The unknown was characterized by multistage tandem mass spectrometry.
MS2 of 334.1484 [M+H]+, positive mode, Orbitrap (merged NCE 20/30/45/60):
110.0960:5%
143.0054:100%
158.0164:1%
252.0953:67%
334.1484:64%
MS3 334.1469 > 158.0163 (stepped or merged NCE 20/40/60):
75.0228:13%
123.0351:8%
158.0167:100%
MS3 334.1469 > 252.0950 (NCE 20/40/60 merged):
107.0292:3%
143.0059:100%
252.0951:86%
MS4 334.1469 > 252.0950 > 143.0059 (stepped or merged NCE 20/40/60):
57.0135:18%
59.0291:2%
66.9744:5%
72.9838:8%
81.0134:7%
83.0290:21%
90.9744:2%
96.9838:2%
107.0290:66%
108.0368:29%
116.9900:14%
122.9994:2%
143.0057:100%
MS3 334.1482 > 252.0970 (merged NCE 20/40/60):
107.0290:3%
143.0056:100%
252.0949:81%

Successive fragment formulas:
C18H22ClFN3+ -(C11H16N2)-> C7H6ClFN+
C18H22ClFN3+ -(C4H6N2)-> C14H16ClFN+ -(C7H11N)-> C7H5ClF+
Formula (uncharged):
C18H21ClFN3
SMILES:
Cc1cnn(C2CC3CCC(C2)N3Cc2c(F)cccc2Cl)c1
